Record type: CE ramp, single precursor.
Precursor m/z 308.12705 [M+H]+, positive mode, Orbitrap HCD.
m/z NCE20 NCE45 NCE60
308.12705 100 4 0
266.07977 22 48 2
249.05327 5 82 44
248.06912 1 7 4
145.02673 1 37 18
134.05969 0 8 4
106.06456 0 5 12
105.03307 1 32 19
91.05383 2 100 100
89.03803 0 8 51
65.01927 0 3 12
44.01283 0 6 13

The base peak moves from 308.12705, C14H18F4NO2+, at the lowest energy to 91.05383, C7H7+, at the highest.
{"formula": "C14H17F4NO2", "smiles": "FC(F)(COCc1ccc(C(=O)NC(C)C)cc1)C(F)F"}
